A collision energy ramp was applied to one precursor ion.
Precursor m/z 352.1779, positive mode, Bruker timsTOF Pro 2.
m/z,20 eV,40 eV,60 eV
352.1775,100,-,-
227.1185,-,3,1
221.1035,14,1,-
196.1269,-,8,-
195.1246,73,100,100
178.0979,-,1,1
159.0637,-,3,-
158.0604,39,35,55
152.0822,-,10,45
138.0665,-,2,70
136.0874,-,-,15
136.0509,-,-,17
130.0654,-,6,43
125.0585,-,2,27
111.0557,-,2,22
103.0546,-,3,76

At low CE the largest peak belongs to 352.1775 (C19H22N5O2+); by high CE, 195.1246 (C9H15N4O+) is largest.
- How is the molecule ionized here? [M+H]+
- Based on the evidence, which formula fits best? C19H21N5O2
- Give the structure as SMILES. COc1cc(N2CCN(C(=O)c3cc4ccc(C)cc4[nH]3)CC2)ncn1
